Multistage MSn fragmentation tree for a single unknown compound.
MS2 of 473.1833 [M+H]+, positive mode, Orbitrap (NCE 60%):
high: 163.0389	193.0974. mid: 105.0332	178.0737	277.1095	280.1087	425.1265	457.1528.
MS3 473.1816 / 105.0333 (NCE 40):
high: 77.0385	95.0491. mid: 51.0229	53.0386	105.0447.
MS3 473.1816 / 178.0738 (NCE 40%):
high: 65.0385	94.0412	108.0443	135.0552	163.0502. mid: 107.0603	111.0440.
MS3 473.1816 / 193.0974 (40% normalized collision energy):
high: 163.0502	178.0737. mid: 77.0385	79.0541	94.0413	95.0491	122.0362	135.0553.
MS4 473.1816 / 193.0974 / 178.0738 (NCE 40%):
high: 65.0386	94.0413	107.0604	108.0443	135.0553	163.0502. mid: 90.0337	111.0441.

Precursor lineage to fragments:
C26H25N4O5+, minus C19H20N4O4 gives C7H5O+
Formula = C26H24N4O5
Class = Benzene and substituted derivatives / Anilides
Smiles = O(C)c1cc2nc(NC)nc(-c3cccc(NC(=O)c4ccc(C(=O)OC)cc4)c3)c2cc1OC
Name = Lotamilast
